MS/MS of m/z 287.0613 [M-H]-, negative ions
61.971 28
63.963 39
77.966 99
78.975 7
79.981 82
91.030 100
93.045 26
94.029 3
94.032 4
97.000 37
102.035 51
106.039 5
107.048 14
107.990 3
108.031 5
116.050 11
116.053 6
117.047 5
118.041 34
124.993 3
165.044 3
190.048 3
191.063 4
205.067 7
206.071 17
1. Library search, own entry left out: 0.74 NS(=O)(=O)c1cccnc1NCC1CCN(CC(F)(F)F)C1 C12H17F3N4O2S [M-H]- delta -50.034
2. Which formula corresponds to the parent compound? C13H12N4O2S
3. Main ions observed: 91.030 C5H3N2-; 79.981 H2NO2S-; 77.966 NO2S-
4. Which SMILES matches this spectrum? N#Cc1ccc(CNc2ncccc2S(N)(=O)=O)cc1
5. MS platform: Bruker timsTOF Pro 2
6. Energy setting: 60 eV
7. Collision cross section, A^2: 166.1
